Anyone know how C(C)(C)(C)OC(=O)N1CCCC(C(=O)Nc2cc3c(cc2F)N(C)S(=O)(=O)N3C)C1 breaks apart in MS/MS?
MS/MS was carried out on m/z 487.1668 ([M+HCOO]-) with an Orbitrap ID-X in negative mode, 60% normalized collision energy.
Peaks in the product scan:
# mz, Int., Ion
255.125, 1.00, C14H15N4O-
257.141, 0.47, C14H17N4O-
277.147, 0.45, C14H18FN4O-
281.104, 0.16, 
228.114, 0.13, C13H14N3O-
166.078, 0.12, C8H9FN3-
73.065, 0.12, C4H9O-
241.109, 0.10, 
57.034, 0.10, C3H5O-
299.115, 0.09, C15H15N4O3-
41.998, 0.07, CNO-
164.082, 0.07, 
